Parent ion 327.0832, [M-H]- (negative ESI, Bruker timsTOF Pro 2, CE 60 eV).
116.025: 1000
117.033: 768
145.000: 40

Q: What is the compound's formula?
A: C14H15ClF2N4O
Q: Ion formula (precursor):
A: C14H14ClF2N4O-
Q: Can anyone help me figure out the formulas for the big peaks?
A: 116.025 C6H2N3-
Q: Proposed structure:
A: O=C(NCc1nnc2c(Cl)cccn12)C1(C(F)F)CCCC1
Q: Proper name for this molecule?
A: N-({8-chloro-[1,2,4]triazolo[4,3-a]pyridin-3-yl}methyl)-1-(difluoromethyl)cyclopentane-1-carboxamide
